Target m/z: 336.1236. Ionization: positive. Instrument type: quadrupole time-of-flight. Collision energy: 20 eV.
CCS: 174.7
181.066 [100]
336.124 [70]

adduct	[M+H]+
formula	C20H17NO4
fragments	181.066 C13H9O+
rdbe	13
groups	lactone, amide, benzene ring, pyrrolidine
smiles	c1ccc2c(c1)C(C(=O)N1CC3COC(=O)C3C1)c1ccccc1O2
